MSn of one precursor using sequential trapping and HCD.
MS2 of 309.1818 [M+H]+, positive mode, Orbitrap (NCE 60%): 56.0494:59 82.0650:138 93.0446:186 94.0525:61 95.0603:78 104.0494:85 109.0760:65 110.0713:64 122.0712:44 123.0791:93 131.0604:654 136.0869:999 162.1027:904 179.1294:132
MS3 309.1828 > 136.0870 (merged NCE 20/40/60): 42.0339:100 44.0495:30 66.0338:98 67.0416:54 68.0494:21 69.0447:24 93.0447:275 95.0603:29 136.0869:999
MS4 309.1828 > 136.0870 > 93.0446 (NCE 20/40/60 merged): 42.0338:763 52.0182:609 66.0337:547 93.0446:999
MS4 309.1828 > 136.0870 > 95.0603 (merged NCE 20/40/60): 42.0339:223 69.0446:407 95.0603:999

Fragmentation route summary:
C17H21N6+ -(C10H11N3)-> C7H10N3+ -(C2H5N)-> C5H5N2+
C17H21N6+ -(C10H11N3)-> C7H10N3+ -(C2H3N)-> C5H7N2+
formula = C17H20N6
smiles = Cc1nccc(N2CCN(Cc3nc4ccccc4[nH]3)CC2)n1
